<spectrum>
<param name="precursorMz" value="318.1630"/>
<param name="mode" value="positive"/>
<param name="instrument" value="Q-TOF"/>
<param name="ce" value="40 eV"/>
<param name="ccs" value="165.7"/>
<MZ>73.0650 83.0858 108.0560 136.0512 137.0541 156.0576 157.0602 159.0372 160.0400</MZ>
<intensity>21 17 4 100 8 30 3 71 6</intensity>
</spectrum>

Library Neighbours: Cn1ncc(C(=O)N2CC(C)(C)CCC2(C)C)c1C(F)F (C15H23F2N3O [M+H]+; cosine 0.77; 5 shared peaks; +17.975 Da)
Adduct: [M+H]+
Candidate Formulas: C14H21F2N3O3 (+2.0 ppm), C19H24ClNO (+3.4 ppm), C9H24FN5O4S (+7.6 ppm); 31 CHNOPSFCl formulas within 10 ppm
Formula: C14H21F2N3O3
Smiles: COC(=O)C(C)(C)C(C)(C)NC(=O)c1cnn(C)c1C(F)F
